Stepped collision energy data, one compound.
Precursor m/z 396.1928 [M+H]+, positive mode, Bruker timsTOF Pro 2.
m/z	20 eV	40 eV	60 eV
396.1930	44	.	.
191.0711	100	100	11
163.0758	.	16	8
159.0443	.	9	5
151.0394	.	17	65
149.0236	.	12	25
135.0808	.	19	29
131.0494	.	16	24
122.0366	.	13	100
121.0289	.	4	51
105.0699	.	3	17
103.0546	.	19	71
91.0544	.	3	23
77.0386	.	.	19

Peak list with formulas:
191.0711 C11H11O3+; 163.0758 C10H11O2+; 151.0394 C8H7O3+; 149.0236 C8H5O3+; 135.0808 C9H11O+; 131.0494 C9H7O+; 121.0289 C7H5O2+; 105.0699 C8H9+
Which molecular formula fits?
C22H25N3O4
Structure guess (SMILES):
C1CN(C(=O)c2ccc(OCC=C)c(OC)c2)CCC1C(=O)Nc1ccccn1
